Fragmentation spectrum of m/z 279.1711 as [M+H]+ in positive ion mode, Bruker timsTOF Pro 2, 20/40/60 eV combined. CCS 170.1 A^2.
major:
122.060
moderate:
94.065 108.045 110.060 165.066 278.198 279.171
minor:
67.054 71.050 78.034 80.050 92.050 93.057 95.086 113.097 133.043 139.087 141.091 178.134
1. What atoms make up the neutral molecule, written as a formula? C15H22N2O3
2. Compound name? 2-ethyl-N-[(6-methoxypyridin-3-yl)methyl]oxane-3-carboxamide
3. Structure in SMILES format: CCC1OCCCC1C(=O)NCc1ccc(OC)nc1
